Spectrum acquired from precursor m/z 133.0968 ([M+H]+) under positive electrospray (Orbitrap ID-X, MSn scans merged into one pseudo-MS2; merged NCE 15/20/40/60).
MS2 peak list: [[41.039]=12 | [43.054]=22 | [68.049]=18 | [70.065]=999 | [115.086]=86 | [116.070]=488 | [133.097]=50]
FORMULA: C5H12N2O2
GROUPS: carboxylic acid; primary amine
NAME: L-ornithine
SMILES: NCCCC(N)C(=O)O
